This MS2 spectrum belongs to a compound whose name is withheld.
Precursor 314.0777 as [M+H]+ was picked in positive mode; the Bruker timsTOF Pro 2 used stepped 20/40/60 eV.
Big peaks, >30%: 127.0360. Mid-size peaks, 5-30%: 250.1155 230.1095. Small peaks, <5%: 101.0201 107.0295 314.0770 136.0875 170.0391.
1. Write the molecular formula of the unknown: C13H13F2N3O2S
2. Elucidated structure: Cc1cc(C)nc(NS(=O)(=O)Cc2ccc(F)cc2F)n1
